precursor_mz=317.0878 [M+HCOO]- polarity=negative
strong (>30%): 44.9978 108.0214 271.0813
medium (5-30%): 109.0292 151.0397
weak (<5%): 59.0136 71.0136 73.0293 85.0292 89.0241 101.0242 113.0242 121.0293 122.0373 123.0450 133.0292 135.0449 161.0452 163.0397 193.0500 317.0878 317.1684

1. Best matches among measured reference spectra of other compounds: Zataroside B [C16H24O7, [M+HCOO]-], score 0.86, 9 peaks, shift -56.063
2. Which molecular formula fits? C12H16O7
3. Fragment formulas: 271.0813 C12H15O7-, 163.0397 C9H7O3-, 151.0397 C8H7O3-, 109.0292 C6H5O2-, 108.0214 C6H4O2-, 101.0242 C4H5O3-, 71.0136 C3H3O2-, 44.9978 CHO2-
4. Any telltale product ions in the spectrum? 113.0242 = hexuronic-acid or hexose ring fragment
5. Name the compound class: Carbohydrates and carbohydrate conjugates
6. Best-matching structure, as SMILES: c1(O)ccc(OC2OC(CO)C(O)C(O)C2O)cc1
7. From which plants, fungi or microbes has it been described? Arctostaphylos uva-ursi, Pyrus communis and others
8. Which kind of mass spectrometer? Orbitrap ID-X, MSn scans merged into one pseudo-MS2
9. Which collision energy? NCE 15/20/40/60 merged
